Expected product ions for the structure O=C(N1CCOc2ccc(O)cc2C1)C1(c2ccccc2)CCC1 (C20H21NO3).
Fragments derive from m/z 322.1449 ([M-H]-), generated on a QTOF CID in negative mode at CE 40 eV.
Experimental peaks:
188.1083 (17) = C12H14NO-, 160.0765 (6) = C10H10NO-, 147.0457 (6) = C9H7O2-, 135.0451 (100) = C8H7O2-, 134.0364 (13) = C8H6O2-, 134.0238 (4) = C7H4NO2-, 121.0291 (14) = C7H5O2-, 107.0500 (14) = C7H7O-
